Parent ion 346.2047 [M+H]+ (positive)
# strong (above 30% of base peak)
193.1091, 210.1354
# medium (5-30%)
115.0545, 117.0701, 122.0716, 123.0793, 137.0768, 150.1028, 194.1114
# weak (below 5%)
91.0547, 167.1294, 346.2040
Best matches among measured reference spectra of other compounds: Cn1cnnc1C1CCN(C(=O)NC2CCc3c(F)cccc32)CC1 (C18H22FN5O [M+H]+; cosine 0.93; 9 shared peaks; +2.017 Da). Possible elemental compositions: C18H24FN5O (+2.7 ppm), C17H32ClN3S (-9.0 ppm), C11H29FN5O4P (+9.6 ppm); 26 CHNOPSFCl formulas within 10 ppm. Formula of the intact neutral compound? C18H24FN5O. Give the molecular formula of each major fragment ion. 210.1354 C9H16N5O+; 193.1091 C9H13N4O+; 137.0768 C9H10F+. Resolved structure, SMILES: Cc1ccc(C(C)NC(=O)N2CCC(c3nncn3C)CC2)cc1F. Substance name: N-[1-(3-fluoro-4-methylphenyl)ethyl]-4-(4-methyl-4H-1,2,4-triazol-3-yl)piperidine-1-carboxamide. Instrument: Bruker timsTOF Pro 2. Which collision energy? 20/40/60 eV combined. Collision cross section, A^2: 176.0.
